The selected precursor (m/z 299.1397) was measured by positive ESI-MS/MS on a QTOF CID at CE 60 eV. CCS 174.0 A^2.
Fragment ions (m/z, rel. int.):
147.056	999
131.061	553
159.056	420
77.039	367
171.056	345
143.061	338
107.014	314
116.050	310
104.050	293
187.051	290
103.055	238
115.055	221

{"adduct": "[M+H]+", "neutral_mass": "298.1317", "precursor_ion": "C17H19N2O3+", "fragments": "171.056 C10H7N2O+, 159.056 C9H7N2O+, 147.056 C8H7N2O+, 131.061 C8H7N2+, 77.039 C6H5+", "diagnostic_ions": "77.039 = phenyl", "formula": "C17H18N2O3", "rdbe": "10", "groups": "benzene ring", "name": "2-(cyclopropylmethyl)-6-(3,4-dihydro-2H-1,5-benzodioxepin-7-yl)-2,3-dihydropyridazin-3-one", "smiles": "O=c1ccc(-c2ccc3c(c2)OCCCO3)nn1CC1CC1"}
